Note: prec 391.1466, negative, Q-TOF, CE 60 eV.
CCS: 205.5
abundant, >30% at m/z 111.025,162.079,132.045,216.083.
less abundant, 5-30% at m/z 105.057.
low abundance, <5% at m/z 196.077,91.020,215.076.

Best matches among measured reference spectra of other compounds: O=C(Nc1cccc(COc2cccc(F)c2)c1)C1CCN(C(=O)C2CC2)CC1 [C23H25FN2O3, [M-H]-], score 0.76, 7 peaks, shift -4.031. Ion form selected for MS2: [M-H]-. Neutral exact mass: 392.1536. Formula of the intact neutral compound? C23H21FN2O3. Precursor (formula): C23H20FN2O3-. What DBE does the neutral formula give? 14. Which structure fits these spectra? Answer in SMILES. O=C(Cc1ccccc1)NCC(=O)Nc1cccc(COc2cccc(F)c2)c1. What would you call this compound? N-[({3-[(3-fluorophenoxy)methyl]phenyl}carbamoyl)methyl]-2-phenylacetamide.
